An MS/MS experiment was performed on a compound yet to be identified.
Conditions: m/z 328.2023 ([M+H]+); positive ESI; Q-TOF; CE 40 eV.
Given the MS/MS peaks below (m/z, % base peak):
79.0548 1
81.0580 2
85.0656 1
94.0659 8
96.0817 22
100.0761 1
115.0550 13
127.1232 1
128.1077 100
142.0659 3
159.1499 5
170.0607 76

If [M+H]+ is correct, the neutral compound is 328.2023 - 1.0073 = 327.1950 Da.
Filtering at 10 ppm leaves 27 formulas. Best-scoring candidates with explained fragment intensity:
C10H27FN7O2P +0.7 ppm, 95%
C19H25N3O2 +1.1 ppm, 100%
C9H23F2N9O2 +2.3 ppm, 91%
C16H26FN3O3 -2.4 ppm, 61%
C12H22FN9O +5.8 ppm, 66%
In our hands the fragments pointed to C19H25N3O2: +1.1 ppm, RDBE 9.
Fragment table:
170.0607 C11H8NO+, loss of C8H18N2O
159.1499 C8H19N2O+, loss of C11H7NO
128.1077 C7H14NO+, loss of C12H12N2O
96.0817 C6H10N+, loss of C13H16N2O2
94.0659 C6H8N+, loss of C13H18N2O2
Fragment-to-structure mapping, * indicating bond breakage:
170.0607 *C(=O)c1ccc(-c2ccccc2)[nH]1
159.1499 *N(C)CC1CC(OC)CN1C
128.1077 *CC1CC(OC)CN1C
96.0817 *CC1CC(*)CN1C
This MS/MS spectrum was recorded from c1cccc(-c2ccc(C(=O)N(C)CC3CC(OC)CN3C)[nH]2)c1, which has the formula C19H25N3O2.
